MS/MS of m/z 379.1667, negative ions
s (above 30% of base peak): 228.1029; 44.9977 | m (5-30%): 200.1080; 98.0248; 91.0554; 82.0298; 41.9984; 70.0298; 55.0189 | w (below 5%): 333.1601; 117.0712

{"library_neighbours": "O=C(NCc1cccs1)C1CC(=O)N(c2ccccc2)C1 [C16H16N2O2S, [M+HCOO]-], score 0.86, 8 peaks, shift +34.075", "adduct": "[M+HCOO]-", "neutral_mass": "334.1681", "formula": "C21H22N2O2", "fragments": "228.1029 C14H14NO2-, 200.1080 C13H14NO-, 98.0248 C4H4NO2-, 91.0554 C7H7-, 82.0298 C4H4NO-, 70.0298 C3H4NO-, 55.0189 C3H3O-, 41.9984 CNO-", "groups": "amide; lactam; benzene ring", "smiles": "O=C(NCC1CC1c1ccccc1)C1CC(=O)N(c2ccccc2)C1", "instrument": "Orbitrap ID-X, MSn scans merged into one pseudo-MS2", "collision_energy": "stepped or merged NCE 15/20/40/60"}
